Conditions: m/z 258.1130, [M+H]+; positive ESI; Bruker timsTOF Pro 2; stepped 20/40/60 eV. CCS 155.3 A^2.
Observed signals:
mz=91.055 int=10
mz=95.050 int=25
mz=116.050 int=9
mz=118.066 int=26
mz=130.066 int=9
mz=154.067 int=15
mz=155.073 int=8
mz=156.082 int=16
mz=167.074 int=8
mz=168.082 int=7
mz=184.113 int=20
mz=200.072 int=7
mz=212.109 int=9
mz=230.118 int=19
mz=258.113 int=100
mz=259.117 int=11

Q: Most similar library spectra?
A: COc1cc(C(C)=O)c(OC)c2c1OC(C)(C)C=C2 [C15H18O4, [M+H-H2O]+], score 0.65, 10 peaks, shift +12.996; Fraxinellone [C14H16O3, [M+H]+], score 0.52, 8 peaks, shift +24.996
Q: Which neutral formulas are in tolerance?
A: C8H21ClN3O2P (-1.0 ppm), C10H18F3NOS (-1.5 ppm), C15H15NO3 (+2.1 ppm); 19 CHNOPSFCl formulas within 10 ppm
Q: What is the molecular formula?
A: C15H15NO3
Q: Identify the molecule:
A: 1-{spiro[2.2]pentane-1-carbonyl}-2,3-dihydro-1H-indole-3-carboxylic acid
Q: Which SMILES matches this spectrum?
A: O=C(O)C1CN(C(=O)C2CC23CC3)c2ccccc21
